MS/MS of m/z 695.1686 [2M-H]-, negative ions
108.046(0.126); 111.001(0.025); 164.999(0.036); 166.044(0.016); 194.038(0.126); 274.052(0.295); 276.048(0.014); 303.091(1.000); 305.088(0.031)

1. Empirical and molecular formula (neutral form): C17H17ClN2O4
2. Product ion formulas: 303.091 C16H16ClN2O2-, 194.038 C10H9ClNO-, 108.046 C6H6NO-
3. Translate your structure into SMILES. c1cc(C(CC)(NC(=O)c2ccc(=O)n(C)c2)C(=O)O)ccc1Cl
4. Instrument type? Bruker timsTOF Pro 2
5. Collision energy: 60 eV
6. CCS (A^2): 259.1
